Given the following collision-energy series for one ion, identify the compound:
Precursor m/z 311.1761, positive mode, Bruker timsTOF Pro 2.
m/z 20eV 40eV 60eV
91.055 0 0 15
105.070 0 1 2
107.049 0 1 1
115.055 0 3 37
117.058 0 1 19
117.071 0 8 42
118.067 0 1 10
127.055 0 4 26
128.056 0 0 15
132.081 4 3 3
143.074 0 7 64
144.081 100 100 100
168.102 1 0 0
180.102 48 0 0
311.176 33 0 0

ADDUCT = [M+H]+
FORMULA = C19H22N2O2
SMILES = OC(CNCCc1c[nH]c2ccccc12)COc1ccccc1
NAME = 1-{[2-(1H-indol-3-yl)ethyl]amino}-3-phenoxypropan-2-ol
